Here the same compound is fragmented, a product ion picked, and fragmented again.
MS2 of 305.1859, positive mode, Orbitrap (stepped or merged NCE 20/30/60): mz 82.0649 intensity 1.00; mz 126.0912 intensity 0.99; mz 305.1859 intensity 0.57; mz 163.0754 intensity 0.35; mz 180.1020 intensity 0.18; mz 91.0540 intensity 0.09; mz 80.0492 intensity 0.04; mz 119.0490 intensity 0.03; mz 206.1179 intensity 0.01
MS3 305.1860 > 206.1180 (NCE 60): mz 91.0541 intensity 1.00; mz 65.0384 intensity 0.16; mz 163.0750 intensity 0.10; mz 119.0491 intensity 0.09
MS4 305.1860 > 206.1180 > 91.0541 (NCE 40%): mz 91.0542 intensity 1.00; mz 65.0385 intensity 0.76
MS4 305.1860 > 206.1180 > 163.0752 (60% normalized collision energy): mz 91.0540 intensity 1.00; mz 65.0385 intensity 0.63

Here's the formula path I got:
C17H25N2O3+ -(C5H9NO)-> C12H16NO2+ -(C5H9NO2)-> C7H7+
C17H25N2O3+ -(C5H9NO)-> C12H16NO2+ -(C2H5N)-> C10H11O2+
Adduct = [M+H]+
Formula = C17H24N2O3
Smiles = O=C(CCC1CCNC1)NCCc1ccc2c(c1)OCCO2
